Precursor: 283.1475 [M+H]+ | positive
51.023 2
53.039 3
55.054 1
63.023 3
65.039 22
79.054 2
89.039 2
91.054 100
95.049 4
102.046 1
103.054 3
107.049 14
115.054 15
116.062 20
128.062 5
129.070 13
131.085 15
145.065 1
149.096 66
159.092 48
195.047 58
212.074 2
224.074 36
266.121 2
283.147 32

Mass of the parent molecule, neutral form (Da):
282.1402
Elemental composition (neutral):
C14H22N2O2S
Q: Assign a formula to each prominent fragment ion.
224.074 C11H14NO2S+, 195.047 C10H11O2S+, 131.085 C10H11+, 129.070 C10H9+, 116.062 C9H8+, 115.054 C9H7+, 103.054 C8H7+, 91.054 C7H7+
Structure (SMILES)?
CC(N)CCNS(=O)(=O)c1ccc2c(c1)CCCC2
Instrument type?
Orbitrap ID-X, MSn scans merged into one pseudo-MS2
CE:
NCE 20/30/40/60 merged
